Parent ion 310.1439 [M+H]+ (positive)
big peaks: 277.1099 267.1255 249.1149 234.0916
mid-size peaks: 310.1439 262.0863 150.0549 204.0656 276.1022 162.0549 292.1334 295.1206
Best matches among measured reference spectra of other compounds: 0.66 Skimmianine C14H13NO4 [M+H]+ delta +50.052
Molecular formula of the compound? C19H19NO3
Best-matching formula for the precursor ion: C19H20NO3+
Any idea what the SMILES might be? c1(C)cc(C)cc(C)c1-c1c(O)[nH]c2cc(OC)ccc2c1=O
Instrument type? Orbitrap ID-X
Collision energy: 60% (normalized)
